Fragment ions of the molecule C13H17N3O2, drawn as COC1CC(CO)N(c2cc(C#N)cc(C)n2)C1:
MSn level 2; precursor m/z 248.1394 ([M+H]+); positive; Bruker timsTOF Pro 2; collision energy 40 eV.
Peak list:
strong (>30%): 158.072 172.088 117.046 198.103 160.088
medium (5-30%): 146.072 171.083 183.080 90.035 170.072
